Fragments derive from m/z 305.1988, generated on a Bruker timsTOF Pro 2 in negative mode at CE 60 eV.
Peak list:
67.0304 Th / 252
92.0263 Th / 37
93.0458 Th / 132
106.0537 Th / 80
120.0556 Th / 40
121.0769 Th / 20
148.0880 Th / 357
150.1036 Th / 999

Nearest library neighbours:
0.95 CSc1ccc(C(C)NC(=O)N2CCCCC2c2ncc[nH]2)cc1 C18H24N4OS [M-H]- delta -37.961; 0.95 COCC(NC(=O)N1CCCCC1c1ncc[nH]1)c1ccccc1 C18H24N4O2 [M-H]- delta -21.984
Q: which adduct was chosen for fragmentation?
[M-H]-
Formula:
C16H26N4O2
Product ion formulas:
150.1036 C8H12N3-, 148.0880 C8H10N3-, 120.0556 C6H6N3-, 106.0537 C6H6N2-, 93.0458 C5H5N2-, 92.0263 C4H2N3-, 67.0304 C3H3N2-
Calculate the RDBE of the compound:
6
Detected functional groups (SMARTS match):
methoxy; urea; piperidine; pyrazole
Please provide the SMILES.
COC1CCC(NC(=O)N2CCCCC2c2cc[nH]n2)CC1
